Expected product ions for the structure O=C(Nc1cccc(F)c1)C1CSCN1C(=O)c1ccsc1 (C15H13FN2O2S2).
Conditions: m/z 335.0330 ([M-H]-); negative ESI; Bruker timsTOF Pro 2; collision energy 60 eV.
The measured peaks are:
#Ion m/z  I(rel)  ion
82.9966  245  C4H3S-
84.9759  367  C3HOS-
90.0355  221
107.9912  53  C5H2NS-
109.0112  42
110.0416  999  C6H5FN-
118.0294  23  C7H4NO-
162.0354  35
177.9956  22  C8H4NO2S-
Ion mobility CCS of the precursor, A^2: 174.8
